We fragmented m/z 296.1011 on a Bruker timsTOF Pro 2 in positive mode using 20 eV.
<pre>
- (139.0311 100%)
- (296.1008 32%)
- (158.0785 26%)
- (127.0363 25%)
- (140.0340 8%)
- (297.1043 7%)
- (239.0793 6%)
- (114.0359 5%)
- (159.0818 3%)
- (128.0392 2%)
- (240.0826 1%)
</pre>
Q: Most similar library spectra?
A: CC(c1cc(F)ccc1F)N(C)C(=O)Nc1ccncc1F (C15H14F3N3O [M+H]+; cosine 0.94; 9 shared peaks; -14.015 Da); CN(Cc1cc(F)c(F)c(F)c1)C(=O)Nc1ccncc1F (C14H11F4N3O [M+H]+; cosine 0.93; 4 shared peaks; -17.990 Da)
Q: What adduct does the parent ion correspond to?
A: [M+H]+
Q: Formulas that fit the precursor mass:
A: C9H18N3O6P (+1.7 ppm), C14H12F3N3O (+2.0 ppm), C8H14FN5O6 (+3.4 ppm), C9H13N9OS (-8.7 ppm), C11H16F3N3OS (-9.5 ppm); 38 CHNOPSFCl formulas within 10 ppm
Q: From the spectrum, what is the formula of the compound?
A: C14H12F3N3O
Q: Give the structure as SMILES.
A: CN(Cc1ccc(F)c(F)c1)C(=O)Nc1ccncc1F
